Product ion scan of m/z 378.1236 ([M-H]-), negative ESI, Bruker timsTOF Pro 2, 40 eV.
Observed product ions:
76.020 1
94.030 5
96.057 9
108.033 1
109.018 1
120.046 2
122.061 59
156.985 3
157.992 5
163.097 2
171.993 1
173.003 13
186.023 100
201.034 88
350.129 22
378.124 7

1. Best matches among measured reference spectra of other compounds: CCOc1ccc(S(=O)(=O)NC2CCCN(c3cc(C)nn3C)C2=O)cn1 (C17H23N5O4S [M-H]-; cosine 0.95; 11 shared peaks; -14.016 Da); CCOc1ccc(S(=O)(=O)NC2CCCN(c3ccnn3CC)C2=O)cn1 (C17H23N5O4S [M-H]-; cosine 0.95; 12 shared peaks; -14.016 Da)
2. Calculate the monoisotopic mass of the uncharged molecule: 379.1314
3. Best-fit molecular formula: C16H21N5O4S
4. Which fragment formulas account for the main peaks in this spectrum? 201.034 C7H9N2O3S-; 186.023 C7H8NO3S-; 122.061 C7H8NO-
5. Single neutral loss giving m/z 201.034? C9H11N3O
6. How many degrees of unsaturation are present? 9
7. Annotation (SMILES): CCOc1ccc(S(=O)(=O)NC2CCCN(c3ccnn3C)C2=O)cn1
8. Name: 6-ethoxy-N-[1-(1-methyl-1H-pyrazol-5-yl)-2-oxopiperidin-3-yl]pyridine-3-sulfonamide
